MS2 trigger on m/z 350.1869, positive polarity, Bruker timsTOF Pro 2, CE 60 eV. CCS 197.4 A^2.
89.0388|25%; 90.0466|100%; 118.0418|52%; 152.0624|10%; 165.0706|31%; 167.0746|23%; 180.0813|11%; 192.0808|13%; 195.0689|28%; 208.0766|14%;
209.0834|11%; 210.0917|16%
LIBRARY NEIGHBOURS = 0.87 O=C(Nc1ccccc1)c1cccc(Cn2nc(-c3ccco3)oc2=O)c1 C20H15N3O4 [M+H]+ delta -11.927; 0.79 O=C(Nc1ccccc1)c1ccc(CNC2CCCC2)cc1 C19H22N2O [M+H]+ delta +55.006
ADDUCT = [M+H]+
NEUTRAL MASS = 349.1790
FORMULA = C21H23N3O2
FRAGMENTS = 210.0917 C14H12NO+, 208.0766 C14H10NO+, 195.0689 C13H9NO+, 192.0808 C14H10N+, 180.0813 C13H10N+, 167.0746 C12H9N+, 90.0466 C7H6+, 89.0388 C7H5+
SMILES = O=C(Nc1ccccc1)c1cccc(CN2CCC3C(=O)NCC3C2)c1
